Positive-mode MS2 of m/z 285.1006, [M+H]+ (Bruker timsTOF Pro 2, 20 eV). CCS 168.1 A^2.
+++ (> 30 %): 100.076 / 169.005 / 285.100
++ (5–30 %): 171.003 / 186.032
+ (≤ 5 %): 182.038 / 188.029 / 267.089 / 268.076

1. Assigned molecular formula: C13H17ClN2O3
2. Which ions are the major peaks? 186.032 C8H9ClNO2+; 182.038 C9H9ClNO+; 169.005 C8H6ClO2+; 100.076 C5H10NO+
3. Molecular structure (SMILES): COc1ccc(Cl)cc1C(=O)NCC1CNCCO1
